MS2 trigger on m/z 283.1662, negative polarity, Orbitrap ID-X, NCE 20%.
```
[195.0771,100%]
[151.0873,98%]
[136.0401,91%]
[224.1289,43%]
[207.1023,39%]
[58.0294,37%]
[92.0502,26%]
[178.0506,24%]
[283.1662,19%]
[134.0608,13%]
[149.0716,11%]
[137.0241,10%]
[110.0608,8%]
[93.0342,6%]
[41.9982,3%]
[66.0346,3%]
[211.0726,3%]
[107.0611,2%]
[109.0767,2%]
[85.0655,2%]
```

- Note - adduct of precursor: [M-H]-
- Candidate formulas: C12H26F2N2OS (+0.3 ppm), C14H24N2O4 (-0.5 ppm), C9H25ClN6O2 (+2.6 ppm), C15H25FN2S (+4.3 ppm), C11H25FN2O5 (-4.5 ppm); 6 CHNOPSFCl formulas within 5 ppm
- Molecular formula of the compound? C14H24N2O4
- Main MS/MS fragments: 195.0771 C9H11N2O3-, 151.0873 C8H11N2O-, 136.0401 C7H6NO2-
- What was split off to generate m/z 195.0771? C5H12O
- Equivalents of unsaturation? 4
- Propose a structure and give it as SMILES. CCC(CC)OC1C=C(C(=O)O)CC(N)C1NC(C)=O
- What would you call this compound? Oseltamivir acid
